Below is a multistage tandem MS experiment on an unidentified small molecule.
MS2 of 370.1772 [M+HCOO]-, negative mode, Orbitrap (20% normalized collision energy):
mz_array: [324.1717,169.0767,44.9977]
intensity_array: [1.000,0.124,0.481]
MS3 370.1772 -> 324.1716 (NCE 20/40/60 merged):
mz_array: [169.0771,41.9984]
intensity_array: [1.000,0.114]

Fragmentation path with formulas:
C20H24N3O4- -(CH2O2)-> C19H22N3O2-
Chemical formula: C19H23N3O2
Candidate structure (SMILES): Cc1nc(-c2ccccc2)ncc1C(=O)NC1CCC(CO)CC1
